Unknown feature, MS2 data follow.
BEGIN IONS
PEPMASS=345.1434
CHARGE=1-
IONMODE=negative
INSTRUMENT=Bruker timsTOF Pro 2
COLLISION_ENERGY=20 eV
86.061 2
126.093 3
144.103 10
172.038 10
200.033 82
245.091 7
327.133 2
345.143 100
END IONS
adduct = [M-H]-
formula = C16H21F3N2O3
smiles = O=C(NCc1ccc(C(F)(F)F)cc1)N(C)CC1(O)CCOCC1
name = 3-[(4-hydroxyoxan-4-yl)methyl]-3-methyl-1-{[4-(trifluoromethyl)phenyl]methyl}urea
